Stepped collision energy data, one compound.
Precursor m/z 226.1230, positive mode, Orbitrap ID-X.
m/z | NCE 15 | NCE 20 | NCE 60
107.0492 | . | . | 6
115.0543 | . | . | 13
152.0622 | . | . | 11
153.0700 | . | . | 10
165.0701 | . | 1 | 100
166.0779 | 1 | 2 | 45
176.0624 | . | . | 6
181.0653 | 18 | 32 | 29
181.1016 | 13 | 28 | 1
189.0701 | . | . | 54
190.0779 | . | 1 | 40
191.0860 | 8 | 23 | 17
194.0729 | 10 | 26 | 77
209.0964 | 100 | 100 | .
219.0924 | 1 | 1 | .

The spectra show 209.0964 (C15H13O+) as the strongest signal at low energy, with 165.0701 (C13H9+) taking its place at high energy.
PRECURSOR_TYPE: [M+H]+. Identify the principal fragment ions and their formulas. 209.0964 C15H13O+, 194.0729 C14H10O+, 191.0860 C15H11+, 190.0779 C15H10+, 181.1016 C14H13+, 181.0653 C13H9O+, 166.0779 C13H10+, 165.0701 C13H9+. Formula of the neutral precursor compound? C15H15NO. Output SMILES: NC1CC1c1ccc(-c2cccc(O)c2)cc1. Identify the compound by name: OG-L002.
